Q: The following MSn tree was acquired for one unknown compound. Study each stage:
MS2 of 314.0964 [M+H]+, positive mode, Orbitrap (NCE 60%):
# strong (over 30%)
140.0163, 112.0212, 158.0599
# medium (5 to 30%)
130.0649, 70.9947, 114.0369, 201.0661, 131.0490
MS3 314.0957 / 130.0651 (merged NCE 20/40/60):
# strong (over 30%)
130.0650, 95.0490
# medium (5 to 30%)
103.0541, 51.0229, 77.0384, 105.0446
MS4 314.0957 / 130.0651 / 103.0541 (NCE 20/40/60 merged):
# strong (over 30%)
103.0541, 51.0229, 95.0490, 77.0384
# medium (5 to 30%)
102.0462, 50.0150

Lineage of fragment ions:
C16H16N3O2S+, minus C7H8N2O2S gives C9H8N+, minus CHN gives C8H7+
Q: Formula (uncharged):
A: C16H15N3O2S
Q: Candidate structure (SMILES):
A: Cc1nc(C)c(C(=O)NCc2ccc(-c3ccco3)nc2)s1
